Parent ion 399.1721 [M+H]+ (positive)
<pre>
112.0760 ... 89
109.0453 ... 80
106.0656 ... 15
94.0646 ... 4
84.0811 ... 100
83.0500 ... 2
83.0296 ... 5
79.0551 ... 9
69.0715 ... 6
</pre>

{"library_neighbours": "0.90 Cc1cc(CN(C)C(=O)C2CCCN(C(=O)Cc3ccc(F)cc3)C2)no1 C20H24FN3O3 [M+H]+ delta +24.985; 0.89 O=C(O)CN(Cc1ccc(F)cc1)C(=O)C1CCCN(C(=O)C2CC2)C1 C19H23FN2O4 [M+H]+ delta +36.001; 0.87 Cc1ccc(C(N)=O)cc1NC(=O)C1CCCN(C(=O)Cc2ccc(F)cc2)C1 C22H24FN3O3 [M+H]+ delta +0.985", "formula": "C22H23FN2O4", "fragments": "112.0760 C6H10NO+, 109.0453 C7H6F+, 106.0656 C7H8N+, 84.0811 C5H10N+, 69.0715 C5H9+", "diagnostic_ions": "109.0453 = fluorobenzyl, 84.0811 = tetrahydropyridinium (piperidine type)", "name": "(2S)-2-({1-[2-(4-fluorophenyl)acetyl]piperidin-3-yl}formamido)-2-phenylacetic acid", "smiles": "O=C(NC(C(=O)O)c1ccccc1)C1CCCN(C(=O)Cc2ccc(F)cc2)C1", "instrument": "Bruker timsTOF Pro 2", "collision_energy": "60 eV", "ccs": "192.9"}
